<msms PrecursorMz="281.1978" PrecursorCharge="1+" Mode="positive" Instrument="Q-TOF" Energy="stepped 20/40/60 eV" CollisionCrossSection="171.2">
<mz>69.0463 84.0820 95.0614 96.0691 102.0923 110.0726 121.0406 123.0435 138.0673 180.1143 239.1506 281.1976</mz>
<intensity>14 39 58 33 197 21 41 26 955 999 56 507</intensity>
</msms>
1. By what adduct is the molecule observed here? [M+H]+
2. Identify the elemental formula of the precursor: C14H25N4O2+
3. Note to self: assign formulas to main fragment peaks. 239.1506 C11H19N4O2+; 180.1143 C9H14N3O+; 138.0673 C6H8N3O+; 121.0406 C6H5N2O+; 102.0923 C5H12NO+; 96.0691 C5H8N2+; 95.0614 C5H7N2+; 84.0820 C5H10N+
4. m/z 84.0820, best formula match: C5H10N+
5. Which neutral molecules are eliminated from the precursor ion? C3H6 (propene) to 239.1506
6. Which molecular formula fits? C14H24N4O2
7. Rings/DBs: 5
8. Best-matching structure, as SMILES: Cc1nn(C(C)C)c(C)c1NC(=O)N1CCCC1CO
